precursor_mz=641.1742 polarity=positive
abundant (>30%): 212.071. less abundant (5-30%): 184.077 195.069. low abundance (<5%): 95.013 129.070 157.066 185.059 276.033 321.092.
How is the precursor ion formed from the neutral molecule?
[2M+H]+
Theoretical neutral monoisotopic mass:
320.0831
What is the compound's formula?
C15H16N2O4S
Molecular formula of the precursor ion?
C30H33N4O8S2+
Assign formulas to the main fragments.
276.033 C13H10NO4S+, 212.071 C13H10NO2+, 184.077 C12H10NO+, 95.013 C5H3O2+
Anyone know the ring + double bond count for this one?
9
Identify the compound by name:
N-ethyl-1-(furan-3-carbonyl)-2,3-dihydro-1H-indole-6-sulfonamide
Assigned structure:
CCNS(=O)(=O)c1ccc2c(c1)N(C(=O)c1ccoc1)CC2
Which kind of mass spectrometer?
Bruker timsTOF Pro 2
Collision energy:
60 eV
CCS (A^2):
235.3
